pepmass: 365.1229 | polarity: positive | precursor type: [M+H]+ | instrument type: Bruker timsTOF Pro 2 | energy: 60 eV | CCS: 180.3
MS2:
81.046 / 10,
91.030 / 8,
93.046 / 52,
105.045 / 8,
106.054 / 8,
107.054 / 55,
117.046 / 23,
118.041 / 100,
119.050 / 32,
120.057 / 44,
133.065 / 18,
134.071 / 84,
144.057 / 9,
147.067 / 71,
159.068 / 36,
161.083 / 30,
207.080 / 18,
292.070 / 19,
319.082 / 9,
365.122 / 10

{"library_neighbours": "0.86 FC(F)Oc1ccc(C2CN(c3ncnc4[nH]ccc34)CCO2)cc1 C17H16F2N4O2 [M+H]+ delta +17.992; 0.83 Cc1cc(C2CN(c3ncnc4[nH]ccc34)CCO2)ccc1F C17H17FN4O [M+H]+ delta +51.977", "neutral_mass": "364.1147", "candidate_formulas": "C18H19F2N2O2P (+1.1 ppm), C17H15F3N4O2 (+2.5 ppm), C10H25ClN4O6S (-7.4 ppm), C13H26ClFO6S (+9.2 ppm); 117 CHNOPSFCl formulas within 10 ppm", "formula": "C17H15F3N4O2", "fragments": "319.082 C15H10F3N4O+, 133.065 C9H9O+, 119.050 C8H7O+", "smiles": "FC(F)(F)Oc1cccc(C2CN(c3ncnc4[nH]ccc34)CCO2)c1", "name": "4-{7H-pyrrolo[2,3-d]pyrimidin-4-yl}-2-[3-(trifluoromethoxy)phenyl]morpholine"}
